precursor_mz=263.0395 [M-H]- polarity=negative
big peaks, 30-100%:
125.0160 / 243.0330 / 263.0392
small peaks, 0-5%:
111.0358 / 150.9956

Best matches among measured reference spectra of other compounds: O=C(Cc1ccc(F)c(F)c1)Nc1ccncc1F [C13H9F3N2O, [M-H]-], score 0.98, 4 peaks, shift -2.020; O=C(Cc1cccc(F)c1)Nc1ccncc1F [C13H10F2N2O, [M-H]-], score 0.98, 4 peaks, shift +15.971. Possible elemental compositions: C13H10ClFN2O (+0.8 ppm), C15H14Cl2 (-1.8 ppm), C7H13N4O3PS (+8.3 ppm), C10H16O4S2 (-8.4 ppm), C7H15Cl2FN2O3 (+9.1 ppm); 37 CHNOPSFCl formulas within 10 ppm. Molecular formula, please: C13H10ClFN2O. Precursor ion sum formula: C13H9ClFN2O-. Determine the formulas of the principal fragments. 243.0330 C13H8ClN2O-, 150.9956 C8H4ClO-, 111.0358 C5H4FN2-. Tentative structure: c1cc(Cl)cc(CC(=O)Nc2ccncc2F)c1. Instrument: Bruker timsTOF Pro 2. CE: 20 eV. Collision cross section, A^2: 158.8.
